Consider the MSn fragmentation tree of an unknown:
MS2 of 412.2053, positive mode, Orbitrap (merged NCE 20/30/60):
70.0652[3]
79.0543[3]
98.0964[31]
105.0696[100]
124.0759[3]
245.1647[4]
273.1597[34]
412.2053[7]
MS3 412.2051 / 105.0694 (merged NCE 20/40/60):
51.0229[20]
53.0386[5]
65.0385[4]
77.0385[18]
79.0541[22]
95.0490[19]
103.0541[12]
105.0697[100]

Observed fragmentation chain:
C23H30N3O2S+, minus C15H21N3O2S gives C8H9+
{"adduct": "[M+H]+", "formula": "C23H29N3O2S", "smiles": "CSc1cccc(NC(=O)N2CCCC(C)(C(=O)NCc3ccc(C)cc3)C2)c1", "name": "3-METHYL-N3-[(4-METHYLPHENYL)METHYL]-N1-[3-(METHYLSULFANYL)PHENYL]PIPERIDINE-1,3-DICARBOXAMIDE"}
